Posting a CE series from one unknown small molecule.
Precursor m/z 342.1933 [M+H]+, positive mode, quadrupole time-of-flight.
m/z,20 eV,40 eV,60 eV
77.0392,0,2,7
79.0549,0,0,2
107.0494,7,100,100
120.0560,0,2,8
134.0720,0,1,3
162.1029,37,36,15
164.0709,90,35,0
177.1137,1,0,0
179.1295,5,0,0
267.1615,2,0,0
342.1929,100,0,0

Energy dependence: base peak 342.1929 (C18H24N5O2+) at low CE -> 107.0494 (C7H7O+) at high CE.
1. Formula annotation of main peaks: 164.0709 C9H10NO2+; 162.1029 C9H12N3+; 107.0494 C7H7O+
2. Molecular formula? C18H23N5O2
3. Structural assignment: C1(CNCc2ccc(OCC(N)=O)cc2)CCCN1c1cccnn1
4. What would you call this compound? 2-{4-[({[1-(pyridazin-3-yl)pyrrolidin-2-yl]methyl}amino)methyl]phenoxy}acetamide
